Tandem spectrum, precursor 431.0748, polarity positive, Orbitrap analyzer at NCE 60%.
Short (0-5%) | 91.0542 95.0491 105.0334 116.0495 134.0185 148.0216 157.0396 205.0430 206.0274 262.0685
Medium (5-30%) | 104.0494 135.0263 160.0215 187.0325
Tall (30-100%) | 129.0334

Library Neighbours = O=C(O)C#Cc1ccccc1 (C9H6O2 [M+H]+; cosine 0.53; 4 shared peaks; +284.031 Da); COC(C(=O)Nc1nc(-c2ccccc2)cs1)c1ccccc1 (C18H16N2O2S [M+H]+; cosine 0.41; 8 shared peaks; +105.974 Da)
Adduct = [M+H]+
Candidate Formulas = C11H25Cl2N2O9P (+0.1 ppm), C15H19ClF3N2O5P (+0.7 ppm), C21H14N6OS2 (+1.1 ppm); 162 CHNOPSFCl formulas within 5 ppm
Formula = C21H14N6OS2
Precursor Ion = C21H15N6OS2+
Smiles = O=c1c(N=Nc2nccs2)c(-c2ccccc2)[nH]n1-c1nc(-c2ccccc2)cs1
Name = BTSA1
